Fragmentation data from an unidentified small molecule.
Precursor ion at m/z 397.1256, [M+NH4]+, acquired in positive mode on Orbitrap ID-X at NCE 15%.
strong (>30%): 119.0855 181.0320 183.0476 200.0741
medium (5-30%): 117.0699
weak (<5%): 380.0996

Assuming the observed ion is [M+NH4]+, M is 397.1256 - 18.0338 = 379.0918 Da.
Filtering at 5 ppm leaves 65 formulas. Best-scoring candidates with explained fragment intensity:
C14H9F4N9 +0.2 ppm, 100%
C24H11F2N3 -0.9 ppm, 100%
C18H21NO4S2 +1.5 ppm, 100%
C15H14FN5O6 -2.7 ppm, 100%
Product-ion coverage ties C18H21NO4S2 with C14H9F4N9; formula assigned as C18H21NO4S2 (+1.5 ppm, RDBE 9).
Fragment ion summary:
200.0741 C9H14NO2S+, loss of C9H11NO2S
183.0476 C9H11O2S+, loss of C9H14N2O2S
181.0320 C9H9O2S+, loss of C9H16N2O2S
119.0855 C9H11+, loss of C9H14N2O4S2
117.0699 C9H9+, loss of C9H16N2O4S2
Portions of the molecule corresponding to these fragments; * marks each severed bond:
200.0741 *NS(=O)(=O)CCc1ccc(C)cc1
183.0476 *S(=O)(=O)CCc1ccc(C)cc1
181.0320 *C1CS(=O)(=O)Cc2ccccc21
119.0855 *CCc1ccc(C)cc1
Candidate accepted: Cc1ccc(CCS(=O)(=O)NC2CS(=O)(=O)Cc3ccccc32)cc1, C18H21NO4S2.
